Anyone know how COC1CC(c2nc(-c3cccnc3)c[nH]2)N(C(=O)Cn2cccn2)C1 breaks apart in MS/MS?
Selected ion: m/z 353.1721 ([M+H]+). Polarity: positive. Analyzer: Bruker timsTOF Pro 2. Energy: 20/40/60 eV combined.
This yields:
'81.046': 9
'119.061': 4
'146.072': 5
'164.082': 2
'169.077': 5
'172.088': 11
'182.094': 4
'195.080': 2
'196.088': 100
'285.136': 4
'321.147': 6
'353.173': 50
